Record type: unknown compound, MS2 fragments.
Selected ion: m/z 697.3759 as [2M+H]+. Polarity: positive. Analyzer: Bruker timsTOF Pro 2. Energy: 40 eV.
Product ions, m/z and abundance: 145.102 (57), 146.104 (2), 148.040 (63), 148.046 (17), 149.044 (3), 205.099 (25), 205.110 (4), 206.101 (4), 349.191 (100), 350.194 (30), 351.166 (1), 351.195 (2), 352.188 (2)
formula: C22H24N2O2
smiles: Cc1ccccc1C1CC(N(C(=O)c2ccc(C(N)=O)cc2)C2CC2)C1
